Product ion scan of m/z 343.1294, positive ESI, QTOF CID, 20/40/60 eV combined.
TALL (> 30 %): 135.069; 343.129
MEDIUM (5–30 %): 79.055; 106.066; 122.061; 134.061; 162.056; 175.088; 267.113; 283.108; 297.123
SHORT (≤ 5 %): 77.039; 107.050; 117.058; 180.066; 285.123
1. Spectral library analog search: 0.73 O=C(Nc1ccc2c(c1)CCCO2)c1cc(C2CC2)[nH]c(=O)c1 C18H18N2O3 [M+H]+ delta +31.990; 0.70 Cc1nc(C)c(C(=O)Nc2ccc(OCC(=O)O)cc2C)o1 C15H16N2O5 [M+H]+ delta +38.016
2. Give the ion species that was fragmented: [M+H]+
3. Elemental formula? C18H18N2O5
4. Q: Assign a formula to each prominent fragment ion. 162.056 C9H8NO2+, 135.069 C8H9NO+, 134.061 C8H8NO+
5. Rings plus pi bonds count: 11
6. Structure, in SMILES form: CN(C(=O)c1cc(C2CC2)[nH]c(=O)c1)c1ccc(OCC(=O)O)cc1
